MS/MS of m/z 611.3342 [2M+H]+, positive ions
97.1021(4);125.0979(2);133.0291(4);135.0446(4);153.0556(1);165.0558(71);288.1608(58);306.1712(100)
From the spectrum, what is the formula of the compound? C17H23NO4. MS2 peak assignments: 306.1712 C17H24NO4+, 288.1608 C17H22NO3+, 165.0558 C9H9O3+, 135.0446 C8H7O2+, 133.0291 C8H5O2+, 97.1021 C7H13+. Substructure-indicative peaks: 135.0446 = methylenedioxybenzyl or methoxybenzoyl. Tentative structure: COc1ccc(CNC(=O)C2CCCC(C)C2)cc1C(=O)O. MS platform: Bruker timsTOF Pro 2. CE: 20/40/60 eV combined. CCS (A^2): 241.9.
